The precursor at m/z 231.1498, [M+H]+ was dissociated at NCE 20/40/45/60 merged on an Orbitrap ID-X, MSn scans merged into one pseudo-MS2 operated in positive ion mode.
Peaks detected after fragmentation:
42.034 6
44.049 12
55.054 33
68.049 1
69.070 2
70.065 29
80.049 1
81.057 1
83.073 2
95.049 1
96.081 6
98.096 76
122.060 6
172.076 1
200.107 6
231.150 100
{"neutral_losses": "CH5N (methylamine) to 200.107", "formula": "C14H18N2O", "smiles": "CN1CCC(c2c[nH]c3ccc(O)cc23)CC1"}
